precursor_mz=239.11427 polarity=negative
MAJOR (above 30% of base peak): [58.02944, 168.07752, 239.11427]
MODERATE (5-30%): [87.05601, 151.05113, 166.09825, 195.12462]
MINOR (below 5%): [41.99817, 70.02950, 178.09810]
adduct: [M-H]-
candidate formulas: C8H18F2N4S (-2.0 ppm), C9H20O7 (+2.7 ppm), C10H16N4O3 (-2.9 ppm), C10H19ClF2N2 (+4.4 ppm)
formula: C10H16N4O3
fragments: 168.07752 C7H10N3O2-, 166.09825 C8H12N3O-, 58.02944 C2H4NO-
diagnostic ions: 41.99817 = cyanate
class: Organic acids and derivatives > Peptidomimetics > Hybrid peptides
np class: Amino acids and Peptides > Small peptides > Dipeptides
name: Anserine
smiles: C(CN)C(=O)NC(Cc1cncn1C)C(=O)O
instrument: Orbitrap ID-X
collision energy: stepped or merged NCE 20/30
